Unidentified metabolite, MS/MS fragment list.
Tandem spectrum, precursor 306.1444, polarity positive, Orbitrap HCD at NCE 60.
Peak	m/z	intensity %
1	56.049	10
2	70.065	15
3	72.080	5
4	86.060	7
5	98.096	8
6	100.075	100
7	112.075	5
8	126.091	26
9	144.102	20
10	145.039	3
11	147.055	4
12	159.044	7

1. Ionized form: [M+H]+
2. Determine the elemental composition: C15H19N3O4
3. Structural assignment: OC(COc1ccc(-c2nnco2)cc1)CN1CCOCC1
